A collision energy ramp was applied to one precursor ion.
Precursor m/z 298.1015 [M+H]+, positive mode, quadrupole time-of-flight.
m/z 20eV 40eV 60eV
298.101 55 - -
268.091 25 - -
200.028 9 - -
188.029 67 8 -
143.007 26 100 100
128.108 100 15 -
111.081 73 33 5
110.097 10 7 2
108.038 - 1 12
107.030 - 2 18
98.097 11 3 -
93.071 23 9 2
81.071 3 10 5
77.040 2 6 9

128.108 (C7H14NO+) rules the low-energy spectrum, and 143.007 (C7H5ClF+) rules the high-energy one.
- Annotate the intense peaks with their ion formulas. 268.091 C14H16ClFNO+; 188.029 C8H8ClFNO+; 143.007 C7H5ClF+; 128.108 C7H14NO+; 111.081 C7H11O+; 110.097 C7H12N+; 108.038 C7H5F+; 107.030 C7H4F+
- Empirical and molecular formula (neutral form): C15H17ClFNO2
- SMILES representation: O=C(Cc1cccc(Cl)c1F)NC1CC12CCOCC2
- Substance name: 2-(3-chloro-2-fluorophenyl)-N-{6-oxaspiro[2.5]octan-1-yl}acetamide
